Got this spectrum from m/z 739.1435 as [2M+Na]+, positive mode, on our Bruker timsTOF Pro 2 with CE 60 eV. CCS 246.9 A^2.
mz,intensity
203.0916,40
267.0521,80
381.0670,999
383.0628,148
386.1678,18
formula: C13H18N4O4S2
smiles: COCc1nc2n(n1)CCCC2NS(=O)(=O)c1sccc1OC
